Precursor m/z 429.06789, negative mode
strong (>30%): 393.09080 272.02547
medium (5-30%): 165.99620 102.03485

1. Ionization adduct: [M+Cl]-
2. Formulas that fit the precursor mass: C21H18N2O4S (-0.6 ppm), C21H16ClFN4O (-3.0 ppm), C11H19N6O8P (-4.3 ppm); 99 CHNOPSFCl formulas within 5 ppm
3. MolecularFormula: C21H18N2O4S
4. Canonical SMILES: COc1ccc(CN(C2=NS(=O)(=O)c3ccccc32)c2ccc(O)cc2)cc1
5. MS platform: Orbitrap ID-X, MSn scans merged into one pseudo-MS2
6. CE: merged NCE 15/20/40/60
